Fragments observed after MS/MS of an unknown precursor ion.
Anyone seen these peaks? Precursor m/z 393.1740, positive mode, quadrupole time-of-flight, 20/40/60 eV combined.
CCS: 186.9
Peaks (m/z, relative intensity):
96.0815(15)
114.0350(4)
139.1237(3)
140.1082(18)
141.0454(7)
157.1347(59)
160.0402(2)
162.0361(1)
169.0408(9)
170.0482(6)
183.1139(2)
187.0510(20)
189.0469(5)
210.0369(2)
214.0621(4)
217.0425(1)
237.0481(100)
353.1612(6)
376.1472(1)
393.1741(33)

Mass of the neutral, [M+H]+ basis: 393.1740 - 1.0073 = 392.1667 Da
115 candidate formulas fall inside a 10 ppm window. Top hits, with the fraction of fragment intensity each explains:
C14H20N10O4 -0.4 ppm, 97%
C19H22F2N4O3 +1.9 ppm, 98%
C15H21FN10S +3.0 ppm, 96%
Fragment-based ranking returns C19H22F2N4O3; error = +1.9 ppm, RDBE = 10.
Going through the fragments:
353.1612 C19H21N4O3+, loss of F2H2
237.0481 C11H7F2N2O2+, loss of C8H16N2O
157.1347 C8H17N2O+, loss of C11H6F2N2O2
140.1082 C8H14NO+, loss of C11H9F2N3O2
96.0815 C6H10N+, loss of C13H13F2N3O3
Fragment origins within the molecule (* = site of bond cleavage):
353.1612 *C(*)Oc1cccc(-c2n[nH]cc2C(=O)N2CCCC(CCC(N)=O)C2)c1
237.0481 *C(=O)c1c[nH]nc1-c1cccc(OC(F)F)c1
157.1347 *N1CCCC(CCC(N)=O)C1
96.0815 *CC1CCCN(*)C1
Note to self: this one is NC(=O)CCC1CCCN(C(=O)c2c[nH]nc2-c2cccc(OC(F)F)c2)C1, C19H22F2N4O3.
